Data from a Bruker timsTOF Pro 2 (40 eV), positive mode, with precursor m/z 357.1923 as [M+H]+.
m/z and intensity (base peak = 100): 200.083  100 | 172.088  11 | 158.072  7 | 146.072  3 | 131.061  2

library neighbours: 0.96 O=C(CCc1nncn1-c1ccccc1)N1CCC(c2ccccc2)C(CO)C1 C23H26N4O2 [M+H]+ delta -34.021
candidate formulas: C19H24N4O3 (+0.5 ppm), C12H30ClN6O2P (-1.7 ppm), C15H28F3N2O2P (+2.7 ppm), C12H29N4O6P (+7.2 ppm), C19H29FO3S (+8.1 ppm); 51 CHNOPSFCl formulas within 10 ppm
formula: C19H24N4O3
fragments: 200.083 C11H10N3O+, 172.088 C10H10N3+, 158.072 C9H8N3+, 146.072 C8H8N3+
smiles: c1ccccc1-n1cnnc1CCC(=O)N1CCCCC1CCC(=O)O
